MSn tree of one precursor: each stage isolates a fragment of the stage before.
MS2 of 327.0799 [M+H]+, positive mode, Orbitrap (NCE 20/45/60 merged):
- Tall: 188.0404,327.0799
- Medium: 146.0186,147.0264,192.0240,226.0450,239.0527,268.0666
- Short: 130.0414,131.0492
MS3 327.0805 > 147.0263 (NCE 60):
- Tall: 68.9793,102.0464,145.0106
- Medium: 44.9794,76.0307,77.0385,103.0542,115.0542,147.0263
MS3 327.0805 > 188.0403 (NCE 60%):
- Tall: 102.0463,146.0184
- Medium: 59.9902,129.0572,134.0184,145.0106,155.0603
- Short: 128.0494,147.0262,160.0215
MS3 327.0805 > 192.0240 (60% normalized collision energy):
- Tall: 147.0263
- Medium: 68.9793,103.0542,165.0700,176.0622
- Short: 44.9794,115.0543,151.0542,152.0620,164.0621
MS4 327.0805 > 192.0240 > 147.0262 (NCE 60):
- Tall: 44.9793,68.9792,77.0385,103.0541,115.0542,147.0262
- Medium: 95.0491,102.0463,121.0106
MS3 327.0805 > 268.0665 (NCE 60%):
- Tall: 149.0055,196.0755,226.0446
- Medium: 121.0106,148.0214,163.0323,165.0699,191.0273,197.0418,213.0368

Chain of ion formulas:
C17H15N2O3S+ -(C7H7O3)-> C10H8N2S+
C17H15N2O3S+ -(C2H3O2)-> C15H12N2OS+
Formula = C17H14N2O3S
Smiles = Nc1nc(-c2ccc(Oc3ccccc3)cc2)c(CC(=O)O)s1
Name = 2-(2-amino-4-(4-phenoxyphenyl)thiazol-5-yl)acetic acid
